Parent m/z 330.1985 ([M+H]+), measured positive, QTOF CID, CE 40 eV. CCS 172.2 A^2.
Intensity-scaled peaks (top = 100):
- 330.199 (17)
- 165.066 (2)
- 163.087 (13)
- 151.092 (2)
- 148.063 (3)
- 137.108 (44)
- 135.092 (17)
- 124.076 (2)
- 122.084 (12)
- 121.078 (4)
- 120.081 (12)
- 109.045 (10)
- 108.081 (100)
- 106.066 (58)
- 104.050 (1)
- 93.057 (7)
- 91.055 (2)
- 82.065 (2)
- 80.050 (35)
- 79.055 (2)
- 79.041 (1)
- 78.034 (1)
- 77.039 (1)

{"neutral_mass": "329.1903", "precursor_ion": "C19H25FN3O+", "formula": "C19H24FN3O", "rdbe": "9", "groups": "urea, benzene ring, pyridine, aryl fluoride", "smiles": "CC(c1cccnc1)N(C)C(=O)NCC(C)(C)c1ccc(F)cc1"}
